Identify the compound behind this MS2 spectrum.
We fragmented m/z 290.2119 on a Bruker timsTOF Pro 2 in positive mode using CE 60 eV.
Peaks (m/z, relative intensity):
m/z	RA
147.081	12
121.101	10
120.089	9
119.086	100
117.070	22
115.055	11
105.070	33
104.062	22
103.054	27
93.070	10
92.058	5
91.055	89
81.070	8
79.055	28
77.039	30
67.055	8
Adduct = [M+H]+
Formula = C18H27NO2
Smiles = Cc1cc(C)c(C(=O)NCC2CCCC(CO)C2)c(C)c1
Name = N-{[(1S,3R)-3-(hydroxymethyl)cyclohexyl]methyl}-2,4,6-trimethylbenzamide
